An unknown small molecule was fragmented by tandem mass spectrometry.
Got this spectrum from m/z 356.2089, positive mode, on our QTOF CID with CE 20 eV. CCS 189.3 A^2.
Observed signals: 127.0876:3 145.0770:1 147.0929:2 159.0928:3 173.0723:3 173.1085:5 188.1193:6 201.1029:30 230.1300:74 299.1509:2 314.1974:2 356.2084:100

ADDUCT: [M+H]+
PRECURSOR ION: C19H26N5O2+
FORMULA: C19H25N5O2
SMILES: CC(C)(C)c1noc(CNC2CC(=O)N(C3CC3)C2c2cccnc2)n1
NAME: (4R,5S)-4-{[(3-tert-butyl-1,2,4-oxadiazol-5-yl)methyl]amino}-1-cyclopropyl-5-(pyridin-3-yl)pyrrolidin-2-one
